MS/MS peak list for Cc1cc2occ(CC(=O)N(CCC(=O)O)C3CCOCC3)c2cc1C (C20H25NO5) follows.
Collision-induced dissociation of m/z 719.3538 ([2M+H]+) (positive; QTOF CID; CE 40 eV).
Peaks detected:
high (>30%): 174.1124 360.1823
mid (5-30%): 159.0804 258.1097 270.1118 276.1191 288.1209 342.1700
low (<5%): 114.0906 178.0820 187.0736 199.0767 300.1558
